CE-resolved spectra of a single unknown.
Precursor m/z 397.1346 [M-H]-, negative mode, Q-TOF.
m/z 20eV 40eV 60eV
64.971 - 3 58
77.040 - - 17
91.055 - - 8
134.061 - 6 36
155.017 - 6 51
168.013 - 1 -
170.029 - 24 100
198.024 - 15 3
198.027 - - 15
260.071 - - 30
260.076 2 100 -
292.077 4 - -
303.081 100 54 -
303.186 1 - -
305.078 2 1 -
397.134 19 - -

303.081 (C15H15N2O3S-) rules the low-energy spectrum, and 170.029 (C7H8NO2S-) rules the high-energy one.
Fragments: 303.081 C15H15N2O3S-; 260.076 C14H14NO2S-; 198.024 C8H8NO3S-; 170.029 C7H8NO2S-; 155.017 C7H7O2S-; 134.061 C8H8NO-; 77.040 C6H5-; 64.971 HO2S-
Formula: C20H22N4O3S
Smiles: Cc1ccc(S(=O)(=O)NCc2ccccc2)cc1C(=O)NC(C)c1ncc[nH]1
Name: 5-(benzylsulfamoyl)-N-[1-(1H-imidazol-2-yl)ethyl]-2-methylbenzamide
